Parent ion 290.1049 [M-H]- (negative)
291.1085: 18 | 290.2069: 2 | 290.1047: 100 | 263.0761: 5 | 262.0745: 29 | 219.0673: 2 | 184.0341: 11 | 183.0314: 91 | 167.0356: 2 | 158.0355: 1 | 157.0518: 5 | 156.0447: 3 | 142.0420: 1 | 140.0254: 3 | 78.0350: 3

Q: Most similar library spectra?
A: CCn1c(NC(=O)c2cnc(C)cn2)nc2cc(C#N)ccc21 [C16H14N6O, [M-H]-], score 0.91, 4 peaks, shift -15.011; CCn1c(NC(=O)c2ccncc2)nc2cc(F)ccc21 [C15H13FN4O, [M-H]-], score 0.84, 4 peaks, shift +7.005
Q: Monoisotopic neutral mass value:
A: 291.1120
Q: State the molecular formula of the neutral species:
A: C16H13N5O
Q: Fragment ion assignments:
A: 262.0745 C14H8N5O-; 183.0314 C9H3N4O-; 157.0518 C8H5N4-; 140.0254 C8H2N3-; 78.0350 C5H4N-
Q: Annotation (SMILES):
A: CCn1c(NC(=O)c2ccncc2)nc2cc(C#N)ccc21
Q: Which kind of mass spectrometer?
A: Bruker timsTOF Pro 2
Q: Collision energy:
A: 20/40/60 eV combined
Q: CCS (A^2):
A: 169.4
